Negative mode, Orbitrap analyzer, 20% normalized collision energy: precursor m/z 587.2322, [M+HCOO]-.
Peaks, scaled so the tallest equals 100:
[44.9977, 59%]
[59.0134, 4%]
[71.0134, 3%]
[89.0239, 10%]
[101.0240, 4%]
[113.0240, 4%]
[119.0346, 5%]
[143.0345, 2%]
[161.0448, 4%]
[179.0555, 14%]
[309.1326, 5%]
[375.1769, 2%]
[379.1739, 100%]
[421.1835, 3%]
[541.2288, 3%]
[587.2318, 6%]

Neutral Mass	542.2363
Precursor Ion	C27H39O14-
Fragments	379.1739 C20H27O7-, 179.0555 C6H11O6-, 44.9977 CHO2-
Diagnostic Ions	113.0240 = hexuronic-acid or hexose ring fragment; 59.0134 = acetate or sugar cross-ring ion
Formula	C26H38O12
Rdbe	8
Class	Organic oxygen compounds > Organooxygen compounds > Carbohydrates and carbohydrate conjugates
Np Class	Terpenoids > Monoterpenoids
Groups	lactone, alcohol, glycoside
Smiles	CC=C1C(OC2OC(CO)C(O)C(O)C2O)OC=C2C(=O)OC3CC(C(C)CO)C(COC(=O)CC21)C3C
Name	Jasminin
